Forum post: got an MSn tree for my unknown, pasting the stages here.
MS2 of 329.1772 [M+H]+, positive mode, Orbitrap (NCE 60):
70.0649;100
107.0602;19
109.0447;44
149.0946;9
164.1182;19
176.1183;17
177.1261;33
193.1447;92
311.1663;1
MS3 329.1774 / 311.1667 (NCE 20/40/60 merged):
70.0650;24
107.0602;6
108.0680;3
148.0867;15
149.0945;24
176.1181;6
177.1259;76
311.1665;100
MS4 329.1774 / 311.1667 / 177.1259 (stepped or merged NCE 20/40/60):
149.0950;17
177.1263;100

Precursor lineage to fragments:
C18H22FN4O+, minus H2O gives C18H20FN4+, minus C8H5FN gives C10H15N3+
{"formula": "C18H21FN4O", "smiles": "c1(N2CCCC2)cc(C)nc(CNC(=O)Cc2ccc(F)cc2)n1"}
